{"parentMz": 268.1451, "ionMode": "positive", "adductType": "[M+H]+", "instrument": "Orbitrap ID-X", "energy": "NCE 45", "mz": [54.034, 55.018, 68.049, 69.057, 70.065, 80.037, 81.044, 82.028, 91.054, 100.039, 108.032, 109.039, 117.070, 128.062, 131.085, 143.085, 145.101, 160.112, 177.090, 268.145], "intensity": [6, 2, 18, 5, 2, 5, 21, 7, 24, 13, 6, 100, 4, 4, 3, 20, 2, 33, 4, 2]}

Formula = C16H17N3O
Smiles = O=C(c1ccnnc1)N1CCC(Cc2ccccc2)C1
